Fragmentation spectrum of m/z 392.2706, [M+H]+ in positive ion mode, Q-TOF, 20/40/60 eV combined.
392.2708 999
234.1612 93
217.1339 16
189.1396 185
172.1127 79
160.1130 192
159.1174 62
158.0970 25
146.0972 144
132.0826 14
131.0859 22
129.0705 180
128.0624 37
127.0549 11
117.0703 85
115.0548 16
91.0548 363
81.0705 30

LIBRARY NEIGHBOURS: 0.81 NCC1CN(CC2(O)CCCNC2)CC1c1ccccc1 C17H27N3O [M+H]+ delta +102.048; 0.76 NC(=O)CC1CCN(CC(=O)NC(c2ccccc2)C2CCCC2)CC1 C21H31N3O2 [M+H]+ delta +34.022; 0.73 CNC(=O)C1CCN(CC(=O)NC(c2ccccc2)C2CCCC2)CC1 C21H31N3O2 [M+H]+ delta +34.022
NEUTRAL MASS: 391.2624
CANDIDATE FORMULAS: C25H33N3O (+2.5 ppm), C17H37N5O3S (+4.1 ppm), C22H37N3OS (-6.2 ppm), C18H30FN9 (+6.4 ppm), C18H38N3O4P (+8.5 ppm); 22 CHNOPSFCl formulas within 10 ppm
FORMULA: C25H33N3O
DIAGNOSTIC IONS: 91.0548 = benzyl/tropylium
GROUPS: amide, primary amine, tertiary amine, benzene ring, pyrrolidine
NAME: 2-[(3R,4R)-3-(aminomethyl)-4-phenylpyrrolidin-1-yl]-N-[cyclopentyl(phenyl)methyl]acetamide
SMILES: NCC1CN(CC(=O)NC(c2ccccc2)C2CCCC2)CC1c1ccccc1
